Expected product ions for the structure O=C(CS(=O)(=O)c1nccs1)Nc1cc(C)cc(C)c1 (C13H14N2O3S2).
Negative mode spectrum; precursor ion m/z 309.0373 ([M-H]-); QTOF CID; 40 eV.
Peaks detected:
187.9479	100	C5H2NO3S2-
120.0815	85	C8H10N-
83.9916	84	C3H2NS-
98.0075	49
145.0764	27
123.9855	24
176.0715	19
148.0762	9	C9H10NO-
